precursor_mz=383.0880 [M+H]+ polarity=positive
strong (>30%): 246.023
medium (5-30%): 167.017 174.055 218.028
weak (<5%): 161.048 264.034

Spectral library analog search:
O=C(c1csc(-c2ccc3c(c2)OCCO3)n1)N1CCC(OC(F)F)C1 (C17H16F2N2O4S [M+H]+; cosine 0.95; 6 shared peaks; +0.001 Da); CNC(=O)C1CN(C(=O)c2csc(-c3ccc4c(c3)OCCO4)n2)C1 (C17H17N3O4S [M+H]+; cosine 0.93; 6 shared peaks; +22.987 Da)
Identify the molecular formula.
C17H16F2N2O4S
Formula, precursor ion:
C17H17F2N2O4S+
What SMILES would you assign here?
O=C(c1csc(-c2ccc3c(c2)OCCO3)n1)N1CCOCC(F)(F)C1
Which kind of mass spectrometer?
Bruker timsTOF Pro 2
Collision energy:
40 eV
Collision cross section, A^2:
184.7
